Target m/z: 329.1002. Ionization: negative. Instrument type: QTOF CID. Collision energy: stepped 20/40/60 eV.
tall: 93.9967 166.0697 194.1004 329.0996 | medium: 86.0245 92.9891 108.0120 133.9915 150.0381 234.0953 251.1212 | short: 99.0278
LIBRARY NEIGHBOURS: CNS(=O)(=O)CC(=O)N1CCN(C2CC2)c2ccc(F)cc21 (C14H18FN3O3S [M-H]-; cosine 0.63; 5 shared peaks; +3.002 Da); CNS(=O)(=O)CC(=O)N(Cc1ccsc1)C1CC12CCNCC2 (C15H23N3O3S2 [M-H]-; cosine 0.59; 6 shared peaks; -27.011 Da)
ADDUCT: [M-H]-
NEUTRAL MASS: 330.1072
FORMULA: C14H22N2O3S2
FRAGMENTS: 194.1004 C11H16NS-; 166.0697 C9H12NS-; 93.9967 CH4NO2S-
SMILES: C(C)(C)N(Cc1cc2c(s1)CCC2)C(=O)CS(=O)(=O)NC
